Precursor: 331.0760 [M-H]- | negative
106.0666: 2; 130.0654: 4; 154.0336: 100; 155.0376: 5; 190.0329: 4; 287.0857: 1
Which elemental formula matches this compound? C16H16N2O4S. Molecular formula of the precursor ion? C16H15N2O4S-. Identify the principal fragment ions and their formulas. 154.0336 C7H8NOS-. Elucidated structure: Cc1ccc(NC(=O)c2csc(C3CCCO3)n2)c(C(=O)O)c1. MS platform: Bruker timsTOF Pro 2. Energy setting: 40 eV. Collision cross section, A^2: 180.7.
